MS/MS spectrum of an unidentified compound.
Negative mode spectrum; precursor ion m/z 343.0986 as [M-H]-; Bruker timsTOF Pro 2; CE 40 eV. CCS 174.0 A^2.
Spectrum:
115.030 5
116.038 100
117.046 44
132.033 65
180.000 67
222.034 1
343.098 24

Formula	C15H16N6O2S
Smiles	O=S(=O)(c1c[nH]c2ncccc12)N1CCn2c(nnc2C2CC2)C1
